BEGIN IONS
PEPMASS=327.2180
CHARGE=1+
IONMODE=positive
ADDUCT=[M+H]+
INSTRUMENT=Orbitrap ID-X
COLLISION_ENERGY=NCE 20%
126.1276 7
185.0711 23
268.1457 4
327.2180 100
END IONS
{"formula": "C19H26N4O", "precursor_ion": "C19H27N4O+", "smiles": "CC(C)N1CCC(NC(=O)c2cn(C)nc2-c2ccccc2)CC1"}
